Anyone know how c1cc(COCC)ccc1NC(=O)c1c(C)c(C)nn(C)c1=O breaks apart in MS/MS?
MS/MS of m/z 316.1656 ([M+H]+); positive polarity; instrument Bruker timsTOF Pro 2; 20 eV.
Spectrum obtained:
Strong:
298.155 [C17H20N3O2+]; 270.124 [C15H16N3O2+]; 165.067 [C8H9N2O2+]; 106.066 [C7H8N+]
Medium:
316.167 [C17H22N3O3+]
Weak:
255.101; 253.097 [C15H13N2O2+]; 136.040 [C7H6NO2+]
